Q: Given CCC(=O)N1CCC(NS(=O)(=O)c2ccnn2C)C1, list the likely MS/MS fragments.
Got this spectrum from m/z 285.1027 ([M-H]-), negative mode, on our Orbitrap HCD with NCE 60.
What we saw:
54.034 | 0.41 "C3H4N-" / 63.962 | 0.70 "O2S-" / 64.970 | 0.48 "HO2S-" / 77.965 | 0.84 "NO2S-" / 81.045 | 1.00 "C4H5N2-" / 86.061 | 0.31 "C4H8NO-" / 93.034 | 0.07 "C6H5O-" / 96.056 | 0.14 / 145.007 | 0.28 / 160.018 | 0.87 "C4H6N3O2S-"
200.050 | 0.10 "C7H10N3O2S-" / 229.075 | 0.18
